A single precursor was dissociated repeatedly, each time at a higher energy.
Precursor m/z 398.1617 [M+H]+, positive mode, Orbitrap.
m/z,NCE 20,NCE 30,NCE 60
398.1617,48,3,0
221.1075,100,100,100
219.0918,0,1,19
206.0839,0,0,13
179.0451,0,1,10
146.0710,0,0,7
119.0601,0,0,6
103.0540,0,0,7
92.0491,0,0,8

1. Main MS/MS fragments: 221.1075 C15H13N2+, 219.0918 C15H11N2+
2. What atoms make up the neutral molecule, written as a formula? C23H19N5O2
3. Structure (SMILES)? c12ccccc1[nH]c(C(Cc1ccccc1)NC(=O)c1cc(-c3ccco3)[nH]n1)n2
